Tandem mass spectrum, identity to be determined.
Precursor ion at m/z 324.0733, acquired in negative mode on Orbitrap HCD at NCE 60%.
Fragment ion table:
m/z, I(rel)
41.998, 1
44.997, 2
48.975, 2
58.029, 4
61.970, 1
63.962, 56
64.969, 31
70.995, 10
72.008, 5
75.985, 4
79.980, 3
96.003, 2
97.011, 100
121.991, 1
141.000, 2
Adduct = [M-H]-
Formula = C15H19NO3S2
Smiles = Cc1ccsc1C(O)CNS(=O)(=O)CCc1ccccc1
